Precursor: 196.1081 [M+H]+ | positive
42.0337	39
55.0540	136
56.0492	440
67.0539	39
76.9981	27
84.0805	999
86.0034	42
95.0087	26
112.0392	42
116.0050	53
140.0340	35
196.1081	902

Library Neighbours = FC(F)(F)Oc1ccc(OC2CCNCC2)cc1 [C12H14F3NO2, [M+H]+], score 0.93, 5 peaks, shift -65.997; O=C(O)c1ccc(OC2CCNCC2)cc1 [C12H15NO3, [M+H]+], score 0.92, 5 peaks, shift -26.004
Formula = C9H13N3O2
Fragments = 84.0805 C5H10N+, 67.0539 C5H7+, 56.0492 C3H6N+, 55.0540 C4H7+, 42.0337 C2H4N+
Diagnostic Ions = 84.0805 = tetrahydropyridinium (piperidine type)
Name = 1-(Piperidin-3-yl)-1H-pyrazole-3-carboxylic acid
Smiles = O=C(O)c1ccn(C2CCCNC2)n1
Instrument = Orbitrap ID-X, MSn scans merged into one pseudo-MS2
Collision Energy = stepped or merged NCE 15/20/30/40/60
